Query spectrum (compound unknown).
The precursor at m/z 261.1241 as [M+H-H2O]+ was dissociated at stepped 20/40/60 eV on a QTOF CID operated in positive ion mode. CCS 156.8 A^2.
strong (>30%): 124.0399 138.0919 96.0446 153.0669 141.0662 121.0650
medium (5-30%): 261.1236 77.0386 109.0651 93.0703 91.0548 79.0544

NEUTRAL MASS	278.1267
PRECURSOR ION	C14H17N2O3+
FRAGMENTS	153.0669 C7H9N2O2+; 141.0662 C6H9N2O2+; 138.0919 C8H12NO+; 124.0399 C6H6NO2+; 96.0446 C5H6NO+
FORMULA	C14H18N2O4
RDBE	7
GROUPS	carboxylic acid; amide; piperidine
SMILES	Cc1cc(CC(=O)N2CCC3(CC2)CC3C(=O)O)no1
